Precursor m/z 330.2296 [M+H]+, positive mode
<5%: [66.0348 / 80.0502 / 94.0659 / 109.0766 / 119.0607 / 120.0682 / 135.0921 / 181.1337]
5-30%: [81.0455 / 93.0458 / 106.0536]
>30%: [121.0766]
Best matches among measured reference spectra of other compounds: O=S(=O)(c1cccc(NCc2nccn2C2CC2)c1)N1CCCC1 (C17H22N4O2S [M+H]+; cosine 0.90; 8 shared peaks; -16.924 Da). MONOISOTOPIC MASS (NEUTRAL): 329.2216. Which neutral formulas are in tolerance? C15H28FN5O2 (-1.2 ppm), C10H29ClFN9 (+1.4 ppm), C18H27N5O (+2.3 ppm), C13H27F4N5 (+6.3 ppm), C17H31NO5 (+6.4 ppm); 10 CHNOPSFCl formulas within 10 ppm. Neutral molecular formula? C18H27N5O. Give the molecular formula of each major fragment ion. 121.0766 C7H9N2+; 106.0536 C6H6N2+; 93.0458 C5H5N2+; 81.0455 C4H5N2+; 80.0502 C5H6N+. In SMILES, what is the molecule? CCn1nccc1C1OCCCC1CNC(C)c1nccnc1C. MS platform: Bruker timsTOF Pro 2. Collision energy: 60 eV. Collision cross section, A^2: 178.4.
